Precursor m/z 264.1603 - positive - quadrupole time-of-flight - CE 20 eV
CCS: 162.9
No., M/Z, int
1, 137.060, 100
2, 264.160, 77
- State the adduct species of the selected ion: [M+H]+
- Candidate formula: C15H21NO3
- Give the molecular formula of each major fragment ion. 137.060 C8H9O2+
- Resolved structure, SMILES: CC(C)c1occc1C(=O)N1CC(C2CCOC2)C1
- Best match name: 3-(oxolan-3-yl)-1-[2-(propan-2-yl)furan-3-carbonyl]azetidine
